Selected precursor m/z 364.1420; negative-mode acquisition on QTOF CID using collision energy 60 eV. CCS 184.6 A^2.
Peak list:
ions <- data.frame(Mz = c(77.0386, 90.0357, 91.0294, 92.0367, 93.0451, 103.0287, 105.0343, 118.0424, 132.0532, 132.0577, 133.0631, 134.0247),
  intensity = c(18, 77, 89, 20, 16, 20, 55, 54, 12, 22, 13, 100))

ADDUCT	[M-H]-
NEUTRAL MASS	365.1488
PRECURSOR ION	C19H18N5O3-
FRAGMENTS	134.0247 C7H4NO2-; 105.0343 C7H5O-; 90.0357 C6H4N-
FORMULA	C19H19N5O3
RDBE	13
GROUPS	amide, nitro, benzene ring, pyridine, piperidine
SMILES	O=C(Cc1ccccc1[N+](=O)[O-])N1CCCC(c2nnc3ccccn23)C1
